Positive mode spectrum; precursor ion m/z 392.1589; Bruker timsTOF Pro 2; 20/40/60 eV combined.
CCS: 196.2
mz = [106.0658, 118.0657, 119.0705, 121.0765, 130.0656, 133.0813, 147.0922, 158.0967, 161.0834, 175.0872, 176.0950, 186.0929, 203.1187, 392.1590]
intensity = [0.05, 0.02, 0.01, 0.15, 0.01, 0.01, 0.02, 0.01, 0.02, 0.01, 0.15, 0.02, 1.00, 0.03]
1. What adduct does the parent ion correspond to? [M+H]+
2. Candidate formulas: C20H20F3N3O2 (+2.2 ppm), C14H25N5O6S (-2.4 ppm), C18H25N5OS2 (+4.0 ppm), C13H30ClN3O6S (-7.1 ppm); 112 CHNOPSFCl formulas within 10 ppm
3. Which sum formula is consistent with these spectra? C20H20F3N3O2
4. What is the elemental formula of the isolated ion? C20H21F3N3O2+
5. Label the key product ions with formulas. 176.0950 C10H12N2O+, 121.0765 C7H9N2+
6. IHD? 11
7. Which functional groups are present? amide; lactam; aniline nitrogen; benzene ring; trifluoromethyl
8. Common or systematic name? 2-{[4-(2-oxopyrrolidin-1-yl)phenyl]amino}-N-[2-(trifluoromethyl)phenyl]propanamide
9. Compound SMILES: CC(Nc1ccc(N2CCCC2=O)cc1)C(=O)Nc1ccccc1C(F)(F)F
